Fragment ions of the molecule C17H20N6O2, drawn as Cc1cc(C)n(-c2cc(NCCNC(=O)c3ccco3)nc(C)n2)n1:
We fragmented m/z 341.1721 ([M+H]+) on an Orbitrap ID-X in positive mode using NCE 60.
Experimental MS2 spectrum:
# >30%
95.0124 [C5H3O2+], 138.0547 [C7H8NO2+], 204.1244 [C10H14N5+]
# 5-30%
67.0288 [C3H3N2+], 97.0757 [C5H9N2+], 230.1403 [C12H16N5+]
# <5%
93.0444 [C5H5N2+], 146.0711
